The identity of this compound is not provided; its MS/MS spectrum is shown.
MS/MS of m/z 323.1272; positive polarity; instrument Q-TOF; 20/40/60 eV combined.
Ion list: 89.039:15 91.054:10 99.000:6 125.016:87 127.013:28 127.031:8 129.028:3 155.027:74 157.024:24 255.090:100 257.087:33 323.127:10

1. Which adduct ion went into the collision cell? [M+H]+
2. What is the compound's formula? C15H19ClN4O2
3. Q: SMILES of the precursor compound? COc1ccc(Cl)cc1CNC(=O)NC(C)Cn1ccnc1
4. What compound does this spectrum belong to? 1-[(5-chloro-2-methoxyphenyl)methyl]-3-[1-(1H-imidazol-1-yl)propan-2-yl]urea
